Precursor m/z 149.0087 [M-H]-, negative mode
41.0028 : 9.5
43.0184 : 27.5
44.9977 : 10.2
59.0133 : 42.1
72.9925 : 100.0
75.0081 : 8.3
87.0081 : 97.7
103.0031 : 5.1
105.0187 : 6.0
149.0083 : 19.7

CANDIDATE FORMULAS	C4H6O6 (-3.1 ppm)
FORMULA	C4H6O6
DIAGNOSTIC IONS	59.0133 = acetate or sugar cross-ring ion
CLASS	Organooxygen compounds / Carbohydrates and carbohydrate conjugates
GROUPS	carboxylic acid, alcohol
NAME	Tartaric acid
SMILES	O=C(O)C(O)C(O)C(=O)O
REPORTED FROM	Punica granatum, Vitis vinifera, Tamarindus indica, Phaseolus vulgaris and others
INSTRUMENT	Orbitrap ID-X
COLLISION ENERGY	NCE 30
